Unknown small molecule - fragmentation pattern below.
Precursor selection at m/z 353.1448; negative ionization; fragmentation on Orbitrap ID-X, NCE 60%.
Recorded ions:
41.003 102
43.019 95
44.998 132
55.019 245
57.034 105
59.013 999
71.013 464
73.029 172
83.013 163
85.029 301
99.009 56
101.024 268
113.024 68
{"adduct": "[M-H]-", "neutral_mass": "354.1526", "diagnostic_ions": "113.024 = hexuronic-acid or hexose ring fragment, 59.013 = acetate or sugar cross-ring ion", "formula": "C14H26O10", "class": "Organooxygen compounds / Carbohydrates and carbohydrate conjugates", "smiles": "CCCOC1OC(CO)C(O)C(O)C1OC1OCC(O)C(O)C1O"}
